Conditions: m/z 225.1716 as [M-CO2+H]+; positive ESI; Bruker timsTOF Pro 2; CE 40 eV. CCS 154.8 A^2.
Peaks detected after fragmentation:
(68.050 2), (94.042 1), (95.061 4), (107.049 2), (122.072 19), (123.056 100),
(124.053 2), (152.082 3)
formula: C12H20N4O3
rdbe: 5
smiles: Cc1noc(COCC(=O)N2CC(C)NC(C)C2)n1
name: 1-(3,5-dimethylpiperazin-1-yl)-2-[(3-methyl-1,2,4-oxadiazol-5-yl)methoxy]ethan-1-one
